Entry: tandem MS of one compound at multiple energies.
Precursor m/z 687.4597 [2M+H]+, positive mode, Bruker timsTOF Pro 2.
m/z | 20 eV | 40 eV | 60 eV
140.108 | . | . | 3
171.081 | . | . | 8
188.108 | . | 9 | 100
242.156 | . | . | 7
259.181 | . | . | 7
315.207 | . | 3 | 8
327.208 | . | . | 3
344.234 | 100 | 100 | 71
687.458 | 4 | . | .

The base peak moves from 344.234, C20H30N3O2+, at the lowest energy to 188.108, C12H14NO+, at the highest.
FORMULA	C20H29N3O2
SMILES	CC1(C)CN(C(=O)c2ccc3c(c2)C(CN)CCC3)CC2(CNC2)O1
